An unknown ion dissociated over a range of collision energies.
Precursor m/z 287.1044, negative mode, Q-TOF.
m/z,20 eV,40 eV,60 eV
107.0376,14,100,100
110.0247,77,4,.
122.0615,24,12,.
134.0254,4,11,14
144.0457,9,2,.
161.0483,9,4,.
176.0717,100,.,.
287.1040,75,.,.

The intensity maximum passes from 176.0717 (C10H10NO2-) at low energy to 107.0376 (C6H5NO-) at high energy.
adduct: [M-H]-
formula: C15H16N2O4
smiles: COc1ccccc1NC(=O)CCNC(=O)c1ccoc1
